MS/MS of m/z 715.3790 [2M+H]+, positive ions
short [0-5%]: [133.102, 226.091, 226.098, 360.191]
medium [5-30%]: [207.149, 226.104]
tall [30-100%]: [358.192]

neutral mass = 357.1853
formula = C20H24FN3O2
fragments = 358.192 C20H25FN3O2+, 226.098 C13H12N3O+, 207.149 C12H19N2O+
smiles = Cc1ccc(C)c(C(C)NC(=O)CNC(=O)NCc2ccc(F)cc2)c1
instrument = Bruker timsTOF Pro 2
collision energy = 20 eV
ccs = 261.2
